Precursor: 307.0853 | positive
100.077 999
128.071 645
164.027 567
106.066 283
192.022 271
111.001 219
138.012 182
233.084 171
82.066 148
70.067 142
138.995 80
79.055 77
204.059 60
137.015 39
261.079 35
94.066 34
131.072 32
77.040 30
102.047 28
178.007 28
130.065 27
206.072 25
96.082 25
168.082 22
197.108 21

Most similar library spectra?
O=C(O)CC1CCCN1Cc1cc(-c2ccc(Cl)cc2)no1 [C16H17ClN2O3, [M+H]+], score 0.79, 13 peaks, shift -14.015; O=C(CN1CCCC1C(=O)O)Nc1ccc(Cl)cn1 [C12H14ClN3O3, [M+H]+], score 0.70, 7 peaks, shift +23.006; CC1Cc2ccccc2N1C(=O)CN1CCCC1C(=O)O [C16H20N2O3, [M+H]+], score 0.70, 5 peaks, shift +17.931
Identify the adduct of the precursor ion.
[M+H]+
Monoisotopic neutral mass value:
306.0771
Which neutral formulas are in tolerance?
C15H15ClN2O3 (+3.0 ppm), C10H15FN4O4S (-5.8 ppm), C12H16ClF5O (-9.7 ppm); 66 CHNOPSFCl formulas within 10 ppm
Deduce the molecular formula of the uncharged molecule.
C15H15ClN2O3
Product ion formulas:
164.027 C9H7ClN+; 128.071 C6H10NO2+; 100.077 C5H10NO+
Single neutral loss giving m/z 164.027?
C6H9NO3
Characteristic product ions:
77.040 = phenyl; 70.067 = pyrrolinium (proline/pyrrolidine immonium)
Structural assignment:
n1oc(CN2CCCC2C(=O)O)cc1-c1ccc(Cl)cc1
MS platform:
Bruker timsTOF Pro 2
Collision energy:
40 eV
CCS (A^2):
176.8
